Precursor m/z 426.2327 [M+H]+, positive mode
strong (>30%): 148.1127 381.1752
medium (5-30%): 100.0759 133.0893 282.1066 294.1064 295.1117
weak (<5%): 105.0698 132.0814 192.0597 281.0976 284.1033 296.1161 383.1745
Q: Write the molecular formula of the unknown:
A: C23H31N5OS
Q: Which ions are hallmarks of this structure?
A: 100.0759 = methylene-morpholinium
Q: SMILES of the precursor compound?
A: Cc1sc2nc(CN3CCOCC3)nc(NC(CN(C)C)c3ccccc3)c2c1C
Q: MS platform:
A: Bruker timsTOF Pro 2
Q: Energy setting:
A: 40 eV
Q: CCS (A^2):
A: 203.9
